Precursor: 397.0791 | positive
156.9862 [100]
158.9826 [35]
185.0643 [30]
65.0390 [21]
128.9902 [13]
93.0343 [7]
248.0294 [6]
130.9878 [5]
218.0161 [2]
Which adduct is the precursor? [M+H]+. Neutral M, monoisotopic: 396.0711. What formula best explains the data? C18H18ClFN2O3S. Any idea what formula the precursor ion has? C18H19ClFN2O3S+. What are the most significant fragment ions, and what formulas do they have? 128.9902 C6H3ClF+; 65.0390 C5H5+. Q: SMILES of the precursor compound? O=C(Nc1ccc(S(=O)(=O)NC2CCCC2)cc1)c1ccc(Cl)cc1F. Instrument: Bruker timsTOF Pro 2. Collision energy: 60 eV. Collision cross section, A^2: 197.9.
